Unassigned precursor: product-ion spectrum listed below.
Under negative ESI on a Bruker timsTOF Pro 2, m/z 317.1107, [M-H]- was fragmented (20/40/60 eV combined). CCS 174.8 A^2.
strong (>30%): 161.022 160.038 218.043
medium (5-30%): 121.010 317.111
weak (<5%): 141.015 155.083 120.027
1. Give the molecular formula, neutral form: C14H17F3N2O3
2. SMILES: CC(C)(C)NC(=O)NC(=O)COc1cccc(C(F)(F)F)c1
